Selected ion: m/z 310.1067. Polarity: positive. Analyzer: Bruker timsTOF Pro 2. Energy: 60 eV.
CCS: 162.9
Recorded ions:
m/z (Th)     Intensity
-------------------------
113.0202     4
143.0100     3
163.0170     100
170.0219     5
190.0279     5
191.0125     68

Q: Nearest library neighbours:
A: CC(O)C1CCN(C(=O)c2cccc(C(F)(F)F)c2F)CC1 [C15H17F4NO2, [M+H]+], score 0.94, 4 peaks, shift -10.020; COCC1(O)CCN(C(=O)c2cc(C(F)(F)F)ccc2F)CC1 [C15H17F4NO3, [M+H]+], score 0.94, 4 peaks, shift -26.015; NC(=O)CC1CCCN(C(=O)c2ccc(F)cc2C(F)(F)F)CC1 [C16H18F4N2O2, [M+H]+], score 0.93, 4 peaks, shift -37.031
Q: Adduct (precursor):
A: [M+H]+
Q: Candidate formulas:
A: C6H15F4N7OS (-0.2 ppm), C13H15F4NO3 (+2.0 ppm), C12H24NO2PS2 (+2.6 ppm), C11H20NO7P (+5.5 ppm); 48 CHNOPSFCl formulas within 10 ppm
Q: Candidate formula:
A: C13H15F4NO3
Q: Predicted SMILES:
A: CCC(CO)(CO)NC(=O)c1cc(C(F)(F)F)ccc1F
